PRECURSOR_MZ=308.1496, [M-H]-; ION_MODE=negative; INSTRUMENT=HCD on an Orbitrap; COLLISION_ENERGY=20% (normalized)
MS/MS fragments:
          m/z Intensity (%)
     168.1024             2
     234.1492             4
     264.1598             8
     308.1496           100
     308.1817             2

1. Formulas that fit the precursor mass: C10H24N5O4P (+0.9 ppm), C17H24FNOS (+2.0 ppm), C16H23NO5 (-2.4 ppm), C9H23N7O3S (-4.6 ppm); 8 CHNOPSFCl formulas within 5 ppm
2. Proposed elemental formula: C16H23NO5
3. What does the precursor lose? CO2 (carbon dioxide) to 264.1598
4. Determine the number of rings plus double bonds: 6
5. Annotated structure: O=C(N1CC2COCC2(C(=O)O)C1)C1(C2CC2)CCOCC1
6. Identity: rac-(3aR,6aR)-5-(4-cyclopropyloxane-4-carbonyl)-hexahydro-1H-furo[3,4-c]pyrrole-3a-carboxylic acid
